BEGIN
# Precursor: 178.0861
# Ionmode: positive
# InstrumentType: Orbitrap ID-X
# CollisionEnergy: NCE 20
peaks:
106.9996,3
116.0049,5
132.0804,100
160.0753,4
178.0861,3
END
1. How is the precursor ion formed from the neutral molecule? [M+H]+
2. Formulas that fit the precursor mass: C10H11NO2 (-0.9 ppm), C5H12ClN5 (+4.0 ppm)
3. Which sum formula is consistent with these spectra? C10H11NO2
4. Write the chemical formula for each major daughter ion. 160.0753 C10H10NO+; 132.0804 C9H10N+
5. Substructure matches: carboxylic acid; aniline nitrogen; benzene ring
6. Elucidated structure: O=C(O)C1(Nc2ccccc2)CC1
